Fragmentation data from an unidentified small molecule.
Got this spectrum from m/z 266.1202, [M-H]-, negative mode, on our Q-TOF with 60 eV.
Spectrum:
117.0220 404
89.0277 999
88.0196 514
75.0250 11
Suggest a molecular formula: C14H18FNO3
Propose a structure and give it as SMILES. CCC(C)(CC)NC(=O)c1ccc(C(=O)O)cc1F
